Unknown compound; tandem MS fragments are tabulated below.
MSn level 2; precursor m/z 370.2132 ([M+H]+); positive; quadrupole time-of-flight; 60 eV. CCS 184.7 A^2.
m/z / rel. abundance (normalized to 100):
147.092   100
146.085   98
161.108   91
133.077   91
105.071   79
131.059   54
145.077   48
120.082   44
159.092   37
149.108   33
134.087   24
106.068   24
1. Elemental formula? C21H27N3O3
2. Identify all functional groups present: amide, methoxy, benzene ring, imidazole
3. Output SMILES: COCc1cccc(CC(=O)N2CCc3c(ncn3C)C23CCOCC3)c1
